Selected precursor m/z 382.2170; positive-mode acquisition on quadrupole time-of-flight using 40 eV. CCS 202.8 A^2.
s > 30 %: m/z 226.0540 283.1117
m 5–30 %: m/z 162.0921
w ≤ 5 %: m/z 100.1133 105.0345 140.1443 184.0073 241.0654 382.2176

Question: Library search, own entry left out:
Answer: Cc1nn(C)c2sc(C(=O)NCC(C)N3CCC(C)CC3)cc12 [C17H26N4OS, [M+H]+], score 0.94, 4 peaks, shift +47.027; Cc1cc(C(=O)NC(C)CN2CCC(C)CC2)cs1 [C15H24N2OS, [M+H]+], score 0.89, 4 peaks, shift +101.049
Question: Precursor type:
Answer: [M+H]+
Question: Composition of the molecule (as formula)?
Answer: C19H31N3O3S
Question: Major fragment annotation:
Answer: 283.1117 C13H19N2O3S+, 226.0540 C10H12NO3S+, 184.0073 C7H6NO3S+, 162.0921 C10H12NO+
Question: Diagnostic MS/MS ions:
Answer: 105.0345 = benzoyl
Question: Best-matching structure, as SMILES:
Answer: CC1CCN(CCCNC(=O)c2ccc(S(=O)(=O)NC(C)C)cc2)CC1
